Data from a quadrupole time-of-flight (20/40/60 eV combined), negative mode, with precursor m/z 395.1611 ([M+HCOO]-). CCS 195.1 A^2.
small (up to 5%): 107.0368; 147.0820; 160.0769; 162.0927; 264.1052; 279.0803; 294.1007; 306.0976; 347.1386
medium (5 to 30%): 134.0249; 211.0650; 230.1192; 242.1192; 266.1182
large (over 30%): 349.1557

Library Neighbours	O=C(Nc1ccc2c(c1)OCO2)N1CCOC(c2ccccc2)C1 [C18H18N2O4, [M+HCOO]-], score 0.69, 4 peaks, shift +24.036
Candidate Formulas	C21H22N2O3 (-0.4 ppm), C9H22F4N8S (+1.3 ppm), C16H23ClN6O (+2.0 ppm), C18H29ClF2S (-5.0 ppm); 55 CHNOPSFCl formulas within 10 ppm
Formula	C21H22N2O3
Fragments	349.1557 C21H21N2O3-, 266.1182 C17H16NO2-, 242.1192 C15H16NO2-, 211.0650 C13H9NO2-, 134.0249 C7H4NO2-
Neutral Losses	CH2O2 (formic acid from the adduct) to 349.1557
Smiles	CC1(C)CN(C(=O)c2cccc(C(=O)NC3CC3)c2)c2ccccc2O1
